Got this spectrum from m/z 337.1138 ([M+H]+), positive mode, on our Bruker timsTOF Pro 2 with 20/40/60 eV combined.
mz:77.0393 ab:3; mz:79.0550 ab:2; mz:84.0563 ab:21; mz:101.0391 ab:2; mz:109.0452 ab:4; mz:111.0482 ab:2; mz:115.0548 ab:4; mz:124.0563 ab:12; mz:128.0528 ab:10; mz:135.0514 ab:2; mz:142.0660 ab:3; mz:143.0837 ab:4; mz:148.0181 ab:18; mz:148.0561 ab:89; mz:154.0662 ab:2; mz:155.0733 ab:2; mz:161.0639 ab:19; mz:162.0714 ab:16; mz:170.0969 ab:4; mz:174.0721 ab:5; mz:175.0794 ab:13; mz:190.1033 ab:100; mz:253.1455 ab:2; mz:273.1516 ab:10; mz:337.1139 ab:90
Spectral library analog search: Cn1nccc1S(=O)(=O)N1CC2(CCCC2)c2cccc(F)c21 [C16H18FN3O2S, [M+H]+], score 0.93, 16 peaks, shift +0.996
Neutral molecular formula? C15H17FN4O2S
Can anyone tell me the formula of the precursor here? C15H18FN4O2S+
For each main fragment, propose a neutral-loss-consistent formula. 190.1033 C12H13FN+, 174.0721 C11H9FN+, 170.0969 C12H12N+, 162.0714 C10H9FN+, 148.0561 C9H7FN+, 124.0563 C7H7FN+, 115.0548 C9H7+, 84.0563 C3H6N3+
What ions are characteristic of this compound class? 109.0452 = fluorobenzyl
Assigned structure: Cn1cc(S(=O)(=O)N2CC3(CCCC3)c3cccc(F)c32)nn1
